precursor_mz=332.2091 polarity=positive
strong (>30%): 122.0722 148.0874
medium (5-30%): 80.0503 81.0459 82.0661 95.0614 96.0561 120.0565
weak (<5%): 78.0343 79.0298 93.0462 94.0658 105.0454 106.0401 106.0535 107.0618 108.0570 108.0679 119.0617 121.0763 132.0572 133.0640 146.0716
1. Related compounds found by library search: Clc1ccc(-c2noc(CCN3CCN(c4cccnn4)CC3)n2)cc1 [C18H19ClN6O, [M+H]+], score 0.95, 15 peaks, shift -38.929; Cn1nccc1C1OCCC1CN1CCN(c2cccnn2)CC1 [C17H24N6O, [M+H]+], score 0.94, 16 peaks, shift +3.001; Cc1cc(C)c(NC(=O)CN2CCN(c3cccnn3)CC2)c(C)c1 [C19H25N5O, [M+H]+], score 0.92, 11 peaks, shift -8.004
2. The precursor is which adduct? [M+H]+
3. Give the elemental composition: C17H25N5O2
4. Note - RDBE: 8
5. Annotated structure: C1COCC(C2CC2)N1C(=O)CN1CCN(c2cccnn2)CC1
6. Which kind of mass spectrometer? Bruker timsTOF Pro 2
7. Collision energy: 60 eV
8. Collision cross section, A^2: 183.4
